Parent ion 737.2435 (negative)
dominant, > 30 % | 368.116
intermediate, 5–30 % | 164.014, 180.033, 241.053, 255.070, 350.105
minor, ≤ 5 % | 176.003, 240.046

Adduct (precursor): [2M-H]-
Neutral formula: C20H20ClN3O2
Give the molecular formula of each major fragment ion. 368.116 C20H19ClN3O2-; 255.070 C15H12ClN2-; 241.053 C14H10ClN2-; 180.033 C8H7ClN3-
Enter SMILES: O=C(O)C1CCCN1Cc1nc2cc(Cl)ccc2n1Cc1ccccc1
MS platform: Bruker timsTOF Pro 2
Which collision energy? 60 eV
Collision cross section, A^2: 270.9
